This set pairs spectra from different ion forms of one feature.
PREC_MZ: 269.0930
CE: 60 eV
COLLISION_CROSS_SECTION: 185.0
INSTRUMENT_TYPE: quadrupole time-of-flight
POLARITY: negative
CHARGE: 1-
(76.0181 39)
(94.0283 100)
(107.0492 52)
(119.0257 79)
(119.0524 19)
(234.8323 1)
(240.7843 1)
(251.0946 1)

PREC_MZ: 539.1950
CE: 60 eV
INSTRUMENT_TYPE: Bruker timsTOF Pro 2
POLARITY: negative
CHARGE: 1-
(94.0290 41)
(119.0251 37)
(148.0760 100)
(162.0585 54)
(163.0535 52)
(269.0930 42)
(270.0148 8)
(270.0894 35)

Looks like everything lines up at 270.1003 from 269.0930 as [M-H]-; 270.1011 from 539.1950 as [2M-H]- neutral.
Formula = C15H14N2O3
Fragments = from the [2M-H]- precursor, 269.0930 C15H13N2O3-, 148.0760 C9H10NO-, 119.0251 C6H3N2O-, 94.0290 C5H4NO-
Smiles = O=C(NC1COc2ccccc2C1)c1ccc(O)nc1
